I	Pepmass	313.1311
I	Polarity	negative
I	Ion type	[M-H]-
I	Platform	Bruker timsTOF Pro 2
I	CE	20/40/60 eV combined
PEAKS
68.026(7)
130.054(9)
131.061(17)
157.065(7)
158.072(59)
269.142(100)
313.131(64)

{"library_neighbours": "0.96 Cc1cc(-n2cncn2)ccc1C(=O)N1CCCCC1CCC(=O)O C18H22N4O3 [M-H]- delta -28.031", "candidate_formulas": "C16H18N4O3 (+1.5 ppm), C14H23N2O4P (-3.7 ppm), C12H26O7S (-4.9 ppm), C15H22O7 (+5.8 ppm); 40 CHNOPSFCl formulas within 10 ppm", "formula": "C16H18N4O3", "fragments": "269.142 C15H17N4O-; 158.072 C9H8N3-; 157.065 C11H9O-; 68.026 C2H2N3-", "neutral_losses": "CO2 (carbon dioxide) to 269.142", "groups": "carboxylic acid, amide, benzene ring, piperidine", "smiles": "c1ncn(-c2ccc(C(=O)N3CCCC(C(=O)O)C3)c(C)c2)n1", "name": "1-[2-methyl-4-(1H-1,2,4-triazol-1-yl)benzoyl]piperidine-3-carboxylic acid"}
